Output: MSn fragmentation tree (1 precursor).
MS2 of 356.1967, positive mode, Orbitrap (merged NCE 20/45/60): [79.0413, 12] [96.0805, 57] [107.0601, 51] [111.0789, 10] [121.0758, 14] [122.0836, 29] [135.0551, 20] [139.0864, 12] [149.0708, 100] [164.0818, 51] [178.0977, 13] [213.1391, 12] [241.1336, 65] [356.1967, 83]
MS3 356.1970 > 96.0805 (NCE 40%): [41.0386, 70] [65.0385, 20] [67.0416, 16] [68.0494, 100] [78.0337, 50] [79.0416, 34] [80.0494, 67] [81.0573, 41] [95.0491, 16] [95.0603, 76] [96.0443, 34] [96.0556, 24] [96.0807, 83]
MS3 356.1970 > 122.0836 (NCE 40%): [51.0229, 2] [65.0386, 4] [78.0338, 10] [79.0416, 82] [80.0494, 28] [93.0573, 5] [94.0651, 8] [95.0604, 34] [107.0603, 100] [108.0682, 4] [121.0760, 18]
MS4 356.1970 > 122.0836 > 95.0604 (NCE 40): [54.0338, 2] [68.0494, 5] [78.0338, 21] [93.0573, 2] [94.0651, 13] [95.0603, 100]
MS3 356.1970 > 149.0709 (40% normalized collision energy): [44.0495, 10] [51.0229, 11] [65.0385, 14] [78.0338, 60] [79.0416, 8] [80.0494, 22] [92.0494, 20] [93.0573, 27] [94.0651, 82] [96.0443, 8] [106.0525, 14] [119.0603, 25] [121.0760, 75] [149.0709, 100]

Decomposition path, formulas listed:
C20H26N3O3+ -(C14H16N2O3)-> C6H10N+
C20H26N3O3+ -(C13H16NO3)-> C7H10N2+ -(C2H3)-> C5H7N2+
C20H26N3O3+ -(C12H17NO2)-> C8H9N2O+
Fragmented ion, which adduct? [M+H]+. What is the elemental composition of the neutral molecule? C20H25N3O3. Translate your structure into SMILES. COCC1(CNC(=O)c2cnccc2N(C)C)OCCc2ccccc21.
